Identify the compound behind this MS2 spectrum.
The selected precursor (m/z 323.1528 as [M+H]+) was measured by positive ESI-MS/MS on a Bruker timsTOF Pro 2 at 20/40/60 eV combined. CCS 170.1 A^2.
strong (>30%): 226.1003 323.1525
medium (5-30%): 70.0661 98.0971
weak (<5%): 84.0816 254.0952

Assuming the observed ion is [M+H]+, M is 323.1528 - 1.0073 = 322.1455 Da.
Mass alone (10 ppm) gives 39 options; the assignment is C17H23ClN2O2, error +2.2 ppm, RDBE 7.
Interpreting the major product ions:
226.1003 C12H17ClNO+, loss of C5H7NO
98.0971 C6H12N+, loss of C11H12ClNO2
70.0661 C4H8N+, loss of C13H16ClNO2; pyrrolinium (proline/pyrrolidine immonium)
Explained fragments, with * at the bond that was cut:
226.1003 *N1CCCC(COc2ccccc2Cl)C1
98.0971 *CC1CCCN(*)C1
70.0661 *C1CCCN1
Pretty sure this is O=C(C1CCCN1)N1CCCC(COc2ccccc2Cl)C1 - formula checks out as C17H23ClN2O2.
